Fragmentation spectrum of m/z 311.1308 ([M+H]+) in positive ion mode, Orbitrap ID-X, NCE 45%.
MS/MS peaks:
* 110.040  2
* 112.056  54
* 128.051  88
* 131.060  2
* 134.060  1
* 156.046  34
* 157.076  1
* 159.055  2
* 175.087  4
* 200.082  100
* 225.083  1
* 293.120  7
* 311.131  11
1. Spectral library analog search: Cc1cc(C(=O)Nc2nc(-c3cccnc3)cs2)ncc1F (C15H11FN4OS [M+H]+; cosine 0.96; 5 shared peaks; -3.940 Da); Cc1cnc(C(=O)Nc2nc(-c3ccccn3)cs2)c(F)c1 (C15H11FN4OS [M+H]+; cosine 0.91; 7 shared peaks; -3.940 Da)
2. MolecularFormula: C17H15FN4O
3. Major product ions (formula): 293.120 C17H14FN4+; 200.082 C11H10N3O+; 112.056 C6H7FN+
4. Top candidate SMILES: Cc1cc(NC(=O)c2ccc(F)c(C)n2)n(-c2ccccc2)n1
